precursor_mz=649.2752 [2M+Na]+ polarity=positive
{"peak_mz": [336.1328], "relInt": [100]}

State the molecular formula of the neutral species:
C17H19N3O3
Looking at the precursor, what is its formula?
C34H38N6NaO6+
Can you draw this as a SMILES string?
CCc1ccc2occ(C(=O)NC(C)(C)c3noc(C)n3)c2c1
MS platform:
Bruker timsTOF Pro 2
Energy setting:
40 eV
Collision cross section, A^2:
238.8
